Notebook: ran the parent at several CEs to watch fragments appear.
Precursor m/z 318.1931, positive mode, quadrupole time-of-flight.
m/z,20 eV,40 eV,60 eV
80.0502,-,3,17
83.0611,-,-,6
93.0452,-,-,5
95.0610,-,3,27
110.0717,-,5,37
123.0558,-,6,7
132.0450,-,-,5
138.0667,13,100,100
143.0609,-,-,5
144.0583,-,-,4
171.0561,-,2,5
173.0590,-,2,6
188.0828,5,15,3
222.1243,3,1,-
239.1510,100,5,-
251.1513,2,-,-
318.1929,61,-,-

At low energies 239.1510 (C11H19N4O2+) dominates the spectrum; 138.0667 (C6H8N3O+) does so at high energies.
{"adduct": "[M+H]+", "fragments": "239.1510 C11H19N4O2+; 188.0828 C10H10N3O+; 138.0667 C6H8N3O+; 110.0717 C5H8N3+; 95.0610 C5H7N2+; 80.0502 C5H6N+", "formula": "C16H23N5O2", "smiles": "c1(C(=O)NCc2ccc[nH]2)nn(C)cc1CN1CCC(OC)C1"}
